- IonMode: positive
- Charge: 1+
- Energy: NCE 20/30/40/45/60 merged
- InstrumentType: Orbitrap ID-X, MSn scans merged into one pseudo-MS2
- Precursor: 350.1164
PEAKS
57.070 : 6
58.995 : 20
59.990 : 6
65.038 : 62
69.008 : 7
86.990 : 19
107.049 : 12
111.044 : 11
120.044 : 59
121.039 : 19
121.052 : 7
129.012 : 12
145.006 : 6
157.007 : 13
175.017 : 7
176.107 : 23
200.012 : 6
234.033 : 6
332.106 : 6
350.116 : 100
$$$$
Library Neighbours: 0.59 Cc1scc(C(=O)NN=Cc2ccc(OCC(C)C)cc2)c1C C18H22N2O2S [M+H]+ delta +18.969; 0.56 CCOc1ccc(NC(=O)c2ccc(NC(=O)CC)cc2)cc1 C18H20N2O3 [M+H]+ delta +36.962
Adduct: [M+H]+
Formula: C16H19N3O4S
Fragments: 176.107 C11H14NO+, 157.007 C5H5N2O2S+, 129.012 C4H5N2OS+, 120.044 C7H6NO+, 107.049 C7H7O+, 86.990 C3H3OS+, 65.038 C5H5+, 58.995 C2H3S+
Smiles: CCCCOc1ccc(C=NNC2=NC(=O)C(CC(=O)O)S2)cc1
